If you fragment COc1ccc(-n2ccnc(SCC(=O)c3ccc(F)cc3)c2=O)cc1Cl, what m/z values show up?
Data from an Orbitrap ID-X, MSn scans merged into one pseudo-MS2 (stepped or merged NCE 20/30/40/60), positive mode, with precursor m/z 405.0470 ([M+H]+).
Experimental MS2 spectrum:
123.024	100	C7H4FO+
75.023	79	C6H3+
123.035	54
113.040	40
74.015	15	C6H2+
95.029	9	C6H4F+
405.048	8	C19H15ClFN2O3S+
249.043	3
65.038	3
109.045	3	C7H6F+
51.023	3
53.002	3
69.013	2
93.033	2	C6H5O+
